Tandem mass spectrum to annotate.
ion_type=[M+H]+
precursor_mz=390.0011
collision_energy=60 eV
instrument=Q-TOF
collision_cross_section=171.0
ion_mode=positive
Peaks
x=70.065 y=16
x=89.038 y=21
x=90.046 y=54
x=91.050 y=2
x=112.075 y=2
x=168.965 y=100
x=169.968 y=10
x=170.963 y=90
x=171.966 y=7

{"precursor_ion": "C14H17BrNO5S+", "diagnostic_ions": "70.065 = pyrrolinium (proline/pyrrolidine immonium)", "formula": "C14H16BrNO5S", "rdbe": "7", "groups": "carboxylic acid; amide; benzene ring; pyrrolidine; aryl bromide", "smiles": "O=C(O)C1CCCN1C(=O)CS(=O)(=O)Cc1ccc(Br)cc1"}
